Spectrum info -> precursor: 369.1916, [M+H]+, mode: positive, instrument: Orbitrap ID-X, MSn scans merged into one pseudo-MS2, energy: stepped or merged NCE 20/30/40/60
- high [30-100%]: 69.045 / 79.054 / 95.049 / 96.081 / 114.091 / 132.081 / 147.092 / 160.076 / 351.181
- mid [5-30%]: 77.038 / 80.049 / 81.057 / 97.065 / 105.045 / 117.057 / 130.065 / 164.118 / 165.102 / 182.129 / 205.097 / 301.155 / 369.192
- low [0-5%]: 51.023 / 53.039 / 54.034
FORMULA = C20H24N4O3
PRECURSOR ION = C20H25N4O3+
SMILES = O=C1CCc2cc(CC(=O)NC3CC(Cn4cccn4)CC3O)ccc2N1
